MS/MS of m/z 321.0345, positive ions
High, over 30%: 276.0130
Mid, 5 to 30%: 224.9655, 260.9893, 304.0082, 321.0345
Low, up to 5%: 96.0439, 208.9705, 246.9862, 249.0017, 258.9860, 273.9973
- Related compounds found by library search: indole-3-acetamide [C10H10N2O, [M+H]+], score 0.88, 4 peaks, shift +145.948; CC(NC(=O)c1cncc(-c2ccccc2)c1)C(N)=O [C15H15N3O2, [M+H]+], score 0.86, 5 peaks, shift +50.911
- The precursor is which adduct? [M+H]+
- State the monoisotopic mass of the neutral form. 320.0273
- Molecular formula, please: C13H13BrN4O
- MS2 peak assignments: 304.0082 C13H11BrN3O+; 276.0130 C12H11BrN3+; 273.9973 C12H9BrN3+
- Which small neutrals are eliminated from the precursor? H3N (ammonia) to 304.0082, CH3NO (formamide (or NH3 + CO)) to 276.0130
- Groups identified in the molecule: amide, benzene ring, pyrrolidine, pyrimidine, aryl bromide
- Assigned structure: NC(=O)C1CCCN1c1ncc2cc(Br)ccc2n1
- Instrument: Orbitrap ID-X
- Collision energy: merged NCE 20/30/60
